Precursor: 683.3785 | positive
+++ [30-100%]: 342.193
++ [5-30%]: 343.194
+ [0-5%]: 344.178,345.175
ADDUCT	[2M+H]+
FORMULA	C18H23N5O2
INSTRUMENT	Bruker timsTOF Pro 2
COLLISION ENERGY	20 eV
CCS	250.8
